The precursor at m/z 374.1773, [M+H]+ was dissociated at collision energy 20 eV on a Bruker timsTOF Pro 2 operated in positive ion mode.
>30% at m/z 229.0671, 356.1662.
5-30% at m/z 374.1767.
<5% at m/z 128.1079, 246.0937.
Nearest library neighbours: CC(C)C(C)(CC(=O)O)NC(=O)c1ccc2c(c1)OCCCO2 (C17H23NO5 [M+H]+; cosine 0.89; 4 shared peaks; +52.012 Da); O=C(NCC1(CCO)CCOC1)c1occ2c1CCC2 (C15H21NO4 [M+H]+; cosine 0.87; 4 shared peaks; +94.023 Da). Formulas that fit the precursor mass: C21H24FNO4 (+2.9 ppm), C15H29ClFNO6 (+8.8 ppm), C15H29F2NO5S (-9.2 ppm); 69 CHNOPSFCl formulas within 10 ppm. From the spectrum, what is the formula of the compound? C21H24FNO4. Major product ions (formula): 356.1662 C21H23FNO3+, 246.0937 C14H13FNO2+, 229.0671 C14H10FO2+, 128.1079 C7H14NO+. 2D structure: c1(C(=O)NCC(O)C2CCOCC2)ccc(-c2ccc(OC)cc2)cc1F. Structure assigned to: 3-fluoro-N-[2-hydroxy-2-(oxan-4-yl)ethyl]-4'-methoxy-[1,1'-biphenyl]-4-carboxamide.
